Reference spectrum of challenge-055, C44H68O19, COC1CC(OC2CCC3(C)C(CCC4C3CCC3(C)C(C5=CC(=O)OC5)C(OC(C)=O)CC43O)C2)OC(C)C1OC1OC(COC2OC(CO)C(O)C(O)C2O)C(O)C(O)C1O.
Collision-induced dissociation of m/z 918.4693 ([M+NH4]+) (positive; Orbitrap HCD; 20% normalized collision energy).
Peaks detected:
m/z  Relative (%)  Ion
203.0917  100  C9H15O5+
171.0655  39  C8H11O4+
365.1442  10  C15H25O10+
127.0390  5  C6H7O3+
85.0284  5  C4H5O2+
111.0441  4
145.0496  4  C6H9O4+
375.2535  2  C23H35O4+
